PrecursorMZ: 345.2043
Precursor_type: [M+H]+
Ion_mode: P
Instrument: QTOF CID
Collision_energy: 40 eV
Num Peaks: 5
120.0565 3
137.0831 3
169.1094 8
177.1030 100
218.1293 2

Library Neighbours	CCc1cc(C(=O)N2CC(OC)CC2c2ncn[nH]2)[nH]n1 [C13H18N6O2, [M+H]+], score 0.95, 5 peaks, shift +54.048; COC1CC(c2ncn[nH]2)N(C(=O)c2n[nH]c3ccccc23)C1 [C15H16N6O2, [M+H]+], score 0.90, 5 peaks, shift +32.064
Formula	C17H24N6O2
Fragments	177.1030 C10H13N2O+; 169.1094 C7H13N4O+; 137.0831 C6H9N4+
Smiles	COC1CC(c2ncn[nH]2)N(C(=O)c2cc(C3CCCCC3)n[nH]2)C1
